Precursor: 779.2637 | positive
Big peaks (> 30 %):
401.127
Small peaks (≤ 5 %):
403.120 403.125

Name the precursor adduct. [2M+Na]+
Which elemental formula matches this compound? C17H22N4O4S
Looking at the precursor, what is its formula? C34H44N8NaO8S2+
Which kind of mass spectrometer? Bruker timsTOF Pro 2
Collision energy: 20 eV
Collision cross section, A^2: 267.8
